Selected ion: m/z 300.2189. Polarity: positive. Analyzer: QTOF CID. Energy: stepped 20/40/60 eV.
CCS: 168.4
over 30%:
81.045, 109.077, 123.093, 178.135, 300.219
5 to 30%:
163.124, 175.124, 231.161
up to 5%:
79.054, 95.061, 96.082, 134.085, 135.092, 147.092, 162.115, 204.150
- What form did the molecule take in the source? [M+H]+
- Determine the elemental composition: C17H25N5
- Structural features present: tertiary amine; pyrrolidine; imidazole; pyrazole
- Which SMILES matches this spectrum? C1CCCc2nc(C3CCCN3Cc3ccnn3CC)[nH]c21
